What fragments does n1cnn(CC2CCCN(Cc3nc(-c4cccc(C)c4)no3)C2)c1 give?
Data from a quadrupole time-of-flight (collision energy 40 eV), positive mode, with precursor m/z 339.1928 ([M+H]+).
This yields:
+++ above 30% of base peak: m/z 179.1297
++ 5-30%: m/z 110.0968; 136.0873
Collision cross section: 184.0
